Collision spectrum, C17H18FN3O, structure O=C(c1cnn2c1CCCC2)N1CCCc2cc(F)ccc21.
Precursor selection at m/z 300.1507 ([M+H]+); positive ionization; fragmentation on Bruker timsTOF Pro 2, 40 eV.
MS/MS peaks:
strong (>30%): 150.0355 149.0715
medium (5-30%): 300.1515 178.0674 160.0567 136.0564 124.0563 121.0768
